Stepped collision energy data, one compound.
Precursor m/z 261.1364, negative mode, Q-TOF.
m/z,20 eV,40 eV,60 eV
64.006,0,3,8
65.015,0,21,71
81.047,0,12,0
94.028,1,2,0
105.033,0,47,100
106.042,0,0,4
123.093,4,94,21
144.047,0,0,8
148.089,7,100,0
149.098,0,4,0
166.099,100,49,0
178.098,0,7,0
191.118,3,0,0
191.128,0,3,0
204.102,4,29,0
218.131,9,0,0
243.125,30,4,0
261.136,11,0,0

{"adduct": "[M-H]-", "formula": "C13H18N4O2", "smiles": "C#CCC(NC(=O)c1cc(CC(C)C)n[nH]1)C(N)=O", "name": "2-{[3-(2-methylpropyl)-1H-pyrazol-5-yl]formamido}pent-4-ynamide"}
